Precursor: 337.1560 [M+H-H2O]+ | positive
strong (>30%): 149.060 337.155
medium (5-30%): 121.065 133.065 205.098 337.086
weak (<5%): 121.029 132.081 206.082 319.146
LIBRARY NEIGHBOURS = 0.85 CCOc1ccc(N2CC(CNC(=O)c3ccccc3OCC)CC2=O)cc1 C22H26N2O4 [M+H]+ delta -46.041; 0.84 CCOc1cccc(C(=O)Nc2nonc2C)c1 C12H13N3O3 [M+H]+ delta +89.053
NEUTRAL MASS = 354.1580
FORMULA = C20H22N2O4
FRAGMENTS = 205.098 C11H13N2O2+; 149.060 C9H9O2+; 133.065 C9H9O+; 132.081 C9H10N+; 121.065 C8H9O+
GROUPS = amide; alcohol; benzene ring
SMILES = c1cccc(OCC)c1C(=O)NCC(=O)NC1c2ccccc2CC1O
NAME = 2-[(2-ethoxyphenyl)formamido]-N-(2-hydroxy-2,3-dihydro-1H-inden-1-yl)acetamide
INSTRUMENT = Bruker timsTOF Pro 2
COLLISION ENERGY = 20 eV
